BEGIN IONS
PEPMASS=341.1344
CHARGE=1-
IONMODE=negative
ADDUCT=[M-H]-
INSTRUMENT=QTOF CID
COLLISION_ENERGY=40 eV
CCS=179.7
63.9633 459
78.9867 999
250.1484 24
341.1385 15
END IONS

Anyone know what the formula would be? C16H23FN2O3S. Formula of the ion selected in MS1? C16H22FN2O3S-. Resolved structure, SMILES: CC(c1ccc(F)cc1)N(C)CC(=O)NC1(C)CCS(=O)(=O)C1.
